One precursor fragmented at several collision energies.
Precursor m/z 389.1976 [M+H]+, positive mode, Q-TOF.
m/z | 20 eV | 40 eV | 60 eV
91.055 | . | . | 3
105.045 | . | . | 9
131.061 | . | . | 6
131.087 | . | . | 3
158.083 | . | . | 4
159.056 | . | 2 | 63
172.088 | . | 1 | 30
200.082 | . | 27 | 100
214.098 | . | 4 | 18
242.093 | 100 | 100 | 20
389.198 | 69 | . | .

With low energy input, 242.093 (C13H12N3O2+) is the prominent product ion; with high energy input, 200.082 (C11H10N3O+) is.
FRAGMENTS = 242.093 C13H12N3O2+; 214.098 C12H12N3O+; 200.082 C11H10N3O+; 172.088 C10H10N3+
FORMULA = C23H24N4O2
SMILES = Cc1nc(-c2ccncc2)[nH]c(=O)c1CCC(=O)NC1Cc2ccccc2C1C
